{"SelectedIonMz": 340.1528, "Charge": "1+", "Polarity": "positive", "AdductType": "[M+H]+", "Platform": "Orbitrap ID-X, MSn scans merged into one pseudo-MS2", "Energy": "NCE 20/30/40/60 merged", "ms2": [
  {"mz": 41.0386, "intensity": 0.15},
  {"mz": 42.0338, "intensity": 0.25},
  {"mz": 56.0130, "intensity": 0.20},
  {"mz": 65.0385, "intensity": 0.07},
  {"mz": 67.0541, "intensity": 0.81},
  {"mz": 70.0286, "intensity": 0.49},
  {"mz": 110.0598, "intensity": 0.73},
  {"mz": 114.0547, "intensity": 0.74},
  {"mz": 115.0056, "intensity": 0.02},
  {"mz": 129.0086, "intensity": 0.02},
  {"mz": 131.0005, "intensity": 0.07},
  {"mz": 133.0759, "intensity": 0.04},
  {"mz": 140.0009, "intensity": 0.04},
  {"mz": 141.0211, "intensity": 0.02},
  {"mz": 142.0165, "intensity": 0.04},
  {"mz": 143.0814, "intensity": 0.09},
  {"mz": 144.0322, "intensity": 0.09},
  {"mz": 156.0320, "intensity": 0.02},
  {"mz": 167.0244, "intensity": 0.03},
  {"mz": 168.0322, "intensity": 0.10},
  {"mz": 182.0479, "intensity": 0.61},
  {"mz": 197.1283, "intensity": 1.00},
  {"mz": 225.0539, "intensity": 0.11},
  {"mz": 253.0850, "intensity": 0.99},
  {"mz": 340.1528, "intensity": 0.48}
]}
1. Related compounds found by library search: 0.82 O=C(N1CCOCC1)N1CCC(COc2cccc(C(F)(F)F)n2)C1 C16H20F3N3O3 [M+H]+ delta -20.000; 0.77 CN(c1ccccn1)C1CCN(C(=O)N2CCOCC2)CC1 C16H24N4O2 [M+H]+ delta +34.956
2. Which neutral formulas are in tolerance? C15H30ClNOS2 (-0.6 ppm), C13H26FN3O2S2 (+1.4 ppm), C15H22ClN5O2 (-2.0 ppm); 27 CHNOPSFCl formulas within 5 ppm
3. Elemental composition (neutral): C15H22ClN5O2
4. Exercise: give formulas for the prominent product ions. 253.0850 C11H14ClN4O+; 197.1283 C10H17N2O2+; 182.0479 C8H9ClN3+; 114.0547 C5H8NO2+; 110.0598 C6H8NO+; 70.0286 C3H4NO+; 67.0541 C5H7+; 42.0338 C2H4N+
5. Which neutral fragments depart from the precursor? C4H9NO (morpholine) to 253.0850
6. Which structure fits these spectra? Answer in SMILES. CN(c1ncc(Cl)cn1)C1CCN(C(=O)N2CCOCC2)CC1
